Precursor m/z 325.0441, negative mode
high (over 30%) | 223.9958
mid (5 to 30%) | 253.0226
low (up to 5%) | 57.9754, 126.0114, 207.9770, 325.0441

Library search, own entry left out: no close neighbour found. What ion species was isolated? [M-H]-. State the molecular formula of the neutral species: C12H14N4O3S2. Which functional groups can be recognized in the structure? carbamate, thiophene, pyrimidine. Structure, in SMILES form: CCOC(=O)N1CCc2c(sc3[nH]c(=S)n(N)c(=O)c23)C1. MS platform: Orbitrap ID-X. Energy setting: NCE 45.
